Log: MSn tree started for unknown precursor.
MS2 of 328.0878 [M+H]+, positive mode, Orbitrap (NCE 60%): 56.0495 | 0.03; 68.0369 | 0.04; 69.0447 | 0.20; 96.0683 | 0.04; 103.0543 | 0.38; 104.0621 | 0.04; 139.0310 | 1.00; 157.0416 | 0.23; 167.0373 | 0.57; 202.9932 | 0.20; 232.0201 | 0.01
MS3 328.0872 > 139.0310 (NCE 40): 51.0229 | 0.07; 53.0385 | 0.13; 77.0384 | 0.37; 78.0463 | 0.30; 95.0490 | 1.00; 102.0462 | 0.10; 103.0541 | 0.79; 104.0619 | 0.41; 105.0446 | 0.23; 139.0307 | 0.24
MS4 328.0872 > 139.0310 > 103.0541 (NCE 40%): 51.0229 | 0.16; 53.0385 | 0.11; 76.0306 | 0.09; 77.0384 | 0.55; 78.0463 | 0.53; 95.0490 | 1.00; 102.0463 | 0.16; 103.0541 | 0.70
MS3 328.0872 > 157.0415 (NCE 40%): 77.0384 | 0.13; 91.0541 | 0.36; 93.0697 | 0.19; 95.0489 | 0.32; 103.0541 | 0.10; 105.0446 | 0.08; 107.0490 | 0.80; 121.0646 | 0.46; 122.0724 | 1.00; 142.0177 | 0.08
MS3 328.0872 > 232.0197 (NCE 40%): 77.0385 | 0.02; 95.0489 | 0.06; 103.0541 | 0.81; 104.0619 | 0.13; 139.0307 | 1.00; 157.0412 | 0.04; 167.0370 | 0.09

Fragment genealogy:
C14H19ClN3O2S+ -(C6H11N3O2S)-> C8H8Cl+ -(ClH)-> C8H7+
C14H19ClN3O2S+ -(C5H8N2)-> C9H11ClNO2S+
FORMULA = C14H18ClN3O2S
SMILES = Cc1cc(S(=O)(=O)NCCCn2ccnc2)c(C)cc1Cl
